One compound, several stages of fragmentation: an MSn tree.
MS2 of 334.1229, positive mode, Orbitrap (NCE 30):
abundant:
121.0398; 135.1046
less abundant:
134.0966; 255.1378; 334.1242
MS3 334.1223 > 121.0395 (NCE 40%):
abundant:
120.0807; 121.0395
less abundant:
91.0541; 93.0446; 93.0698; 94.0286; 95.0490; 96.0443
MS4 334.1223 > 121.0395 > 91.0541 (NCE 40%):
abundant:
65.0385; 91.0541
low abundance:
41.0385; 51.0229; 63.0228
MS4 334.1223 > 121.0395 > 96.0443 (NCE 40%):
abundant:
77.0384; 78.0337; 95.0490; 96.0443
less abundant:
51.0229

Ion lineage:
C16H20N3O3S+ -(C10H15NO2S)-> C6H5N2O+
1. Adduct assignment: [M+H]+
2. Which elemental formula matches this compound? C16H19N3O3S
3. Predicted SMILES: Cc1ccc(C)c(N(CC(=O)Nc2cccnc2)S(C)(=O)=O)c1
4. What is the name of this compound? 2-[2,5-dimethyl(methylsulfonyl)anilino]-N-(3-pyridinyl)acetamide
